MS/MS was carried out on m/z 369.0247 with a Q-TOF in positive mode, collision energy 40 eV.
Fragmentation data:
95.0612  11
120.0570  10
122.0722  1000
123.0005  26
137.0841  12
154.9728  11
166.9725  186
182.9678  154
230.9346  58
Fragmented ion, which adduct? [M+H]+
Neutral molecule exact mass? 368.0168
The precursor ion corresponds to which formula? C14H14ClN4O2S2+
Which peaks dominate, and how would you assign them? 230.9346 C8H4ClO2S2+, 122.0722 C6H8N3+
Annotation, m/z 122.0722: C6H8N3+
To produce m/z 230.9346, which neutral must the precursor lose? C6H10N4
Which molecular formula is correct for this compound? C14H13ClN4O2S2
Ring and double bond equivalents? 10
Detected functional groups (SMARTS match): sulfonamide, benzene ring, thiophene, aryl chloride
Tentative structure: O=S(=O)(NC1CCCn2ncnc21)c1csc2ccc(Cl)cc12
